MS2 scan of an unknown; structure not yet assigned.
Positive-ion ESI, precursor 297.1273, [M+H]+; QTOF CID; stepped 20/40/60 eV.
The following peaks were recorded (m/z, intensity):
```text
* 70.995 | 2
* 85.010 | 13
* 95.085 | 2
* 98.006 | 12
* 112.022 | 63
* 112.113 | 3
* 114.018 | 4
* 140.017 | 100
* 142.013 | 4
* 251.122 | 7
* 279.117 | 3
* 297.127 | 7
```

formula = C14H20N2O3S
smiles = n1cscc1CCC(=O)NC1(C(=O)O)CCC(C)CC1
name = 4-methyl-1-[3-(1,3-thiazol-4-yl)propanamido]cyclohexane-1-carboxylic acid
